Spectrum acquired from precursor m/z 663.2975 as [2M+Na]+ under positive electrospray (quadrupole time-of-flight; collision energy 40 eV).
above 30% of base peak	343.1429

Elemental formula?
C17H21FN2O3
